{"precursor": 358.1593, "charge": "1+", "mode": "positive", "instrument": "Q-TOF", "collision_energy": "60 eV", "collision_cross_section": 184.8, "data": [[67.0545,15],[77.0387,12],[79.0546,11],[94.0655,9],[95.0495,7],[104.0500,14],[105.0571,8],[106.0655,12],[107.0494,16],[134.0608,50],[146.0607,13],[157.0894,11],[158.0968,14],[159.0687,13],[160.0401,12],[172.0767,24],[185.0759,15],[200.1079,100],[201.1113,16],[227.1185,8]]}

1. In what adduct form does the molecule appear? [M+H]+
2. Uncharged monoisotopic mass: 357.1511
3. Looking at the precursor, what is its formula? C19H24N3O2S+
4. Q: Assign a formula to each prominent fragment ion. 200.1079 C13H14NO+, 172.0767 C11H10NO+, 134.0608 C8H8NO+
5. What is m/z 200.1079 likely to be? C13H14NO+
6. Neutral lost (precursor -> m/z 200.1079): C6H10N2OS
7. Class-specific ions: 77.0387 = phenyl
8. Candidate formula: C19H23N3O2S
9. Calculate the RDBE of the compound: 10
10. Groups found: amide, nitrile, thioether, benzene ring
11. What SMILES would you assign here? Cc1c(NC(=O)C2(C#N)CCCC2)cccc1C(=O)N1CCSCC1
